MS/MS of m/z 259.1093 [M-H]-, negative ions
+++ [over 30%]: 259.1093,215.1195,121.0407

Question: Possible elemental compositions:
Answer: C7H16N8OS (-0.8 ppm), C14H16N2O3 (+1.9 ppm), C12H13FN6 (-7.7 ppm); 18 CHNOPSFCl formulas within 10 ppm
Question: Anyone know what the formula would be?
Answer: C14H16N2O3
Question: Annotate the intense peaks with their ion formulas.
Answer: 215.1195 C13H15N2O-; 121.0407 C6H5N2O-
Question: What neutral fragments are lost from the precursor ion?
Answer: CO2 (carbon dioxide) to 215.1195
Question: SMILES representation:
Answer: O=C(O)C1CN(C(=O)c2ccccn2)CC1C1CC1
Question: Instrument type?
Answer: Bruker timsTOF Pro 2
Question: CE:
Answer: 20/40/60 eV combined
Question: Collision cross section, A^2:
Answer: 167.1
